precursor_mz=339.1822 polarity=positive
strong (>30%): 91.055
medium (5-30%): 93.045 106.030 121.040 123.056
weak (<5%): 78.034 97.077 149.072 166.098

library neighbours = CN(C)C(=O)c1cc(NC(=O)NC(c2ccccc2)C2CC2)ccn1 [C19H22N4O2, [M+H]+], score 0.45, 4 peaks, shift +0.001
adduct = [M+H]+
formula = C19H22N4O2
fragments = 166.098 C8H12N3O+; 123.056 C6H7N2O+; 121.040 C6H5N2O+; 106.030 C6H4NO+; 97.077 C5H9N2+; 93.045 C5H5N2+; 91.055 C7H7+
smiles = CN(C)C(=O)c1ccc(NC2CC(=O)N(Cc3ccccc3)C2)nc1
name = 6-[(1-benzyl-5-oxopyrrolidin-3-yl)amino]-N,N-dimethylpyridine-3-carboxamide
instrument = Bruker timsTOF Pro 2
collision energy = 60 eV
ccs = 179.1
